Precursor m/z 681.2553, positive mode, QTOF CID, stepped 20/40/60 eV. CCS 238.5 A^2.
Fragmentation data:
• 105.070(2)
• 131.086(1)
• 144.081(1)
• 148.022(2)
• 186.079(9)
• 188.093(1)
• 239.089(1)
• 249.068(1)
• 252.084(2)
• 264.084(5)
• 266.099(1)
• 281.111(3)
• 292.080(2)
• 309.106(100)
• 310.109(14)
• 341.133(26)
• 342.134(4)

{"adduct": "[2M+H]+", "formula": "C19H20N2O2S", "fragments": "309.106 C18H17N2OS+", "rdbe": "11", "name": "2-({[4-(methoxymethyl)phenyl]sulfanyl}methyl)-5-[(2-methylphenyl)methyl]-1,3,4-oxadiazole", "smiles": "COCc1ccc(SCc2nnc(Cc3ccccc3C)o2)cc1"}
